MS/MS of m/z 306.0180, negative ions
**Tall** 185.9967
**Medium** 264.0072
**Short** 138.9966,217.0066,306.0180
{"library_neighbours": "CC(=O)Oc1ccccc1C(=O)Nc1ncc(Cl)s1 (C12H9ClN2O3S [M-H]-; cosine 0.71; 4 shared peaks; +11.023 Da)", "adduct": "[M-H]-", "formula": "C12H9N3O5S", "class": "Benzoic acids and derivatives", "smiles": "c1cccc(OC(C)=O)c1C(=O)Nc1ncc([N+](=O)[O-])s1", "name": "Nitazoxanide", "instrument": "Orbitrap ID-X", "collision_energy": "NCE 15%"}
